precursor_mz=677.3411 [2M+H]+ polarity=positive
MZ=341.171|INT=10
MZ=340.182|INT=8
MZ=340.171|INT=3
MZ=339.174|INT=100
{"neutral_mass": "338.1664", "formula": "C17H26N2O3S", "instrument": "Bruker timsTOF Pro 2", "collision_energy": "20 eV", "ccs": "247.8"}
